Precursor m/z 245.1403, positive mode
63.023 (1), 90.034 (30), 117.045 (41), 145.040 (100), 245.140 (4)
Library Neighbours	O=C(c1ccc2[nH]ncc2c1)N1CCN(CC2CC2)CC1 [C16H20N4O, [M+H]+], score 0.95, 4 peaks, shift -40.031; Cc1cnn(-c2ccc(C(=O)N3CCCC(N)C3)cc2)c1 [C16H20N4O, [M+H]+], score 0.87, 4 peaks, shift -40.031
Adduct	[M+H]+
Formula	C13H16N4O
Rdbe	8
Smiles	CC1CNCCN1C(=O)c1ccc2[nH]ncc2c1
Instrument	Bruker timsTOF Pro 2
Collision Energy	stepped 20/40/60 eV
Ccs	158.1
